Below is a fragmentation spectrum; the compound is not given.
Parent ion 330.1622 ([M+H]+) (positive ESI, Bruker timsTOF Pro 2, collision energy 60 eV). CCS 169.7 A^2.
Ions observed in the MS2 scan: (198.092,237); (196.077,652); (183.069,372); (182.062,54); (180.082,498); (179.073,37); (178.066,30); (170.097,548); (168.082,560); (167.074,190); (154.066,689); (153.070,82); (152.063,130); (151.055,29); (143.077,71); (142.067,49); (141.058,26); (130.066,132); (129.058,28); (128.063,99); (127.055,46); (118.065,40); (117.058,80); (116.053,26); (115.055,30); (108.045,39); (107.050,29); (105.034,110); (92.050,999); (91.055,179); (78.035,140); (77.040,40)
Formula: C18H20FN3O2
Smiles: NC(=O)C1CC(F)CN1Cc1cccc(OCc2ccccn2)c1
